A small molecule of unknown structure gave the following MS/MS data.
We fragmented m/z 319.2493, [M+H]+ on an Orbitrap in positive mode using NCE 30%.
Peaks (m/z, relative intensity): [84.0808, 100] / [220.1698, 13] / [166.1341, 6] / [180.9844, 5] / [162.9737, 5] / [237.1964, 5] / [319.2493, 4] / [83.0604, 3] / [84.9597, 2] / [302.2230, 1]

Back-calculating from [M+H]+, 319.2493 - 1.0073 yields a neutral mass of 318.2420 Da.
Searched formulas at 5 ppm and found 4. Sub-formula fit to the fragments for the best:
C18H30N4O +0.2 ppm, 91%
C18H38S2 +1.7 ppm, 0%
C15H31FN4O2 -3.4 ppm, 74%
C17H34O5 +4.4 ppm, 0%
Looks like C18H30N4O is the answer: fragments fit, +0.2 ppm, RDBE 6.
Main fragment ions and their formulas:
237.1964 C14H25N2O+, loss of C4H6N2
220.1698 C14H22NO+, loss of C4H9N3
166.1341 C9H16N3+, loss of C9H15NO
84.0808 C5H10N+, loss of C13H21N3O
Suggested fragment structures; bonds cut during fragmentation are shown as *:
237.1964 *CC1CCCN1C(=O)CC1(CN)CCCCC1
220.1698 *CC1CCCN1C(=O)CC1(C*)CCCCC1
166.1341 *N1CCCC1Cn1ccnc1C
84.0808 *CC1CCCN1*
We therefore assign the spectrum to Cc1nccn1CC1CCCN1C(=O)CC1(CN)CCCCC1, a compound of formula C18H30N4O.
